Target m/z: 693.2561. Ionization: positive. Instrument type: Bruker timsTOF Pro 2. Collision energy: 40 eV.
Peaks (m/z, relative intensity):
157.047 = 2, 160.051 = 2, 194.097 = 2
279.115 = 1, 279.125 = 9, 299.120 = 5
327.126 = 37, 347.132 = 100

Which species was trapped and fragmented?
[2M+H]+
Elemental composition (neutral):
C17H16F2N4O2
Structural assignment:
CN(Cc1cccc(OC(F)F)c1)C(=O)c1ccc2c(c1)nnn2C
